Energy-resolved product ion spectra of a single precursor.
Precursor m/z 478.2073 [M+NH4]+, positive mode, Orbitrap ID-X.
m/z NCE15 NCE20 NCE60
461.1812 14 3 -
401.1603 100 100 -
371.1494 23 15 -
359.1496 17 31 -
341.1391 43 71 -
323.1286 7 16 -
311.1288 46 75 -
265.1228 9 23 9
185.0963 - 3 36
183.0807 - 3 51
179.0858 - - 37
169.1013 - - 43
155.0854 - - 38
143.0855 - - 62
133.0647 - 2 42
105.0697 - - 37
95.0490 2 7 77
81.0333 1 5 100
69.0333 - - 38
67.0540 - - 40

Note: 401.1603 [C22H25O7+] is the top peak at low CE, replaced by 81.0333 [C5H5O+] once the energy is high.
{"fragments": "461.1812 C24H29O9+; 401.1603 C22H25O7+; 371.1494 C21H23O6+; 359.1496 C20H23O6+; 341.1391 C20H21O5+; 323.1286 C20H19O4+; 311.1288 C19H19O4+; 185.0963 C13H13O+", "formula": "C24H28O9", "np_class": "Terpenoids / Diterpenoids", "smiles": "CC(=O)OCC12C(=O)CC(C)C3(CC(c4ccoc4)OC3=O)C1CCC(OC(C)=O)C21CO1", "name": "Teucryeminone", "main_family": "Lamiaceae"}
